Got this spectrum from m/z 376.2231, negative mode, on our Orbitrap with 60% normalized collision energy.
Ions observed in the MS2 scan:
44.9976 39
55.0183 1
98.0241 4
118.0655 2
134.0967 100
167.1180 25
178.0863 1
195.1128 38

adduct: [M+HCOO]-
neutral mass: 331.2260
formula: C19H29N3O2
precursor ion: C20H30N3O4-
fragments: 195.1128 C10H15N2O2-, 167.1180 C9H15N2O-, 134.0967 C9H12N-, 98.0241 C4H4NO2-
groups: amide, tertiary amine, benzene ring, pyrrolidine
smiles: CC(C)c1ccc(NC(=O)CCC(=O)NCCN2CCCC2)cc1
